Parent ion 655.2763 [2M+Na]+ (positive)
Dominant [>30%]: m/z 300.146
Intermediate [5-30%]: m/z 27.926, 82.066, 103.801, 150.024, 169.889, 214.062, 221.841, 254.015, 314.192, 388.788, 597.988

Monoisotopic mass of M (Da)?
316.1423
Elemental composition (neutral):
C17H20N2O4
Library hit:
4-[2-(3-cyclopropylmorpholin-4-yl)-2-oxoethoxy]-2-methoxybenzonitrile
SMILES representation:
COc1cc(OCC(=O)N2CCOCC2C2CC2)ccc1C#N
Instrument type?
Bruker timsTOF Pro 2
Collision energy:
stepped 20/40/60 eV
CCS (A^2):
243.5
